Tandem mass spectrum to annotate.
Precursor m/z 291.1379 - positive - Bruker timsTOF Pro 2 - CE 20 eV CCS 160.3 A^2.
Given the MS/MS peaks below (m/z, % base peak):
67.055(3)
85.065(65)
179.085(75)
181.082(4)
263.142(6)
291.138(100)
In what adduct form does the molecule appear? [M+H]+. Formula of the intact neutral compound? C12H22N2O4S. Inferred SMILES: CC1CN(C(=O)C2CCCCO2)CCN1S(C)(=O)=O.
